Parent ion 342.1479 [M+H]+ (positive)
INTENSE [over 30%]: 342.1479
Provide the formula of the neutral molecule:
C15H23N3O4S
Report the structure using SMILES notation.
N1(CCCNS(=O)(=O)c2ccc(NC(C)=O)cc2)CCOCC1
Instrument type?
Orbitrap ID-X
CE:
NCE 20%
